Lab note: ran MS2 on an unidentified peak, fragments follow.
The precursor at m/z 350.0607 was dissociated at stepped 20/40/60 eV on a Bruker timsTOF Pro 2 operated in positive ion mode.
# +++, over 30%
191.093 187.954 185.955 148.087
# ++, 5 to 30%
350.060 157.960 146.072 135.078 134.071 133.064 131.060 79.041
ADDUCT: [M+H]+
NEUTRAL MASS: 349.0538
PRECURSOR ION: C14H17BrN5O+
FRAGMENTS: 191.093 C9H11N4O+; 185.955 C6H5BrNO+; 157.960 C5H5BrN+; 148.087 C8H10N3+; 146.072 C8H8N3+; 134.071 C7H8N3+; 131.060 C8H7N2+; 79.041 C5H5N+
FORMULA: C14H16BrN5O
RDBE: 9
GROUPS: amide; aniline nitrogen; pyrrolidine; aryl bromide
NAME: 6-[1-(4-bromo-1-methyl-1H-pyrrole-2-carbonyl)pyrrolidin-2-yl]pyridazin-3-amine
SMILES: Brc1cc(C(=O)N2CCCC2c2ccc(N)nn2)n(C)c1
